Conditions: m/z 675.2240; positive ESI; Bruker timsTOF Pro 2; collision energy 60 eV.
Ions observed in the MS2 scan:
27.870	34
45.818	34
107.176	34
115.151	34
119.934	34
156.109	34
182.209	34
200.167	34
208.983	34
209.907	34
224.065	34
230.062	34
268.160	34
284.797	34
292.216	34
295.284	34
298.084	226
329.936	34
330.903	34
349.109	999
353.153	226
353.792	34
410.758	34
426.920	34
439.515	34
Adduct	[2M+Na]+
Neutral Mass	326.1179
Formula	C17H15FN4O2
Smiles	CCOc1c(F)cccc1C(=O)Nc1cnccc1-n1cccn1
